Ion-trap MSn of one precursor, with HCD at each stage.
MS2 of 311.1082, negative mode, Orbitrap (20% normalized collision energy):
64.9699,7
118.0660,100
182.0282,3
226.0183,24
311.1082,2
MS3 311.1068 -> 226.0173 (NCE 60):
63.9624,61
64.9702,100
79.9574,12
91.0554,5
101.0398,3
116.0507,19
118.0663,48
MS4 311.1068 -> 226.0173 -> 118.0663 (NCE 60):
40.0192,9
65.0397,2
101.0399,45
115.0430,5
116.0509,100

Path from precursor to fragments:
C14H19N2O4S- -(C5H11N)-> C9H8NO4S- -(CO4S)-> C8H8N-
Q: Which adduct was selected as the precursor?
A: [M-H]-
Q: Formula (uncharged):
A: C14H20N2O4S
Q: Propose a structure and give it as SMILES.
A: c1ccccc1CC(NS(=O)(=O)N1CCCC1C)C(=O)O
